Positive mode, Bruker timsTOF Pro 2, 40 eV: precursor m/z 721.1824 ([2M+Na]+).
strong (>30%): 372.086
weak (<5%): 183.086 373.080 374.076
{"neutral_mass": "349.0959", "formula": "C15H18F3NO3S", "precursor_ion": "C30H36F6N2NaO6S2+", "groups": "sulfone; alcohol; aniline nitrogen; benzene ring; pyrrolidine; trifluoromethyl", "smiles": "O=S(=O)(c1ccc(N2CC3CCC(O)CC3C2)cc1)C(F)(F)F"}
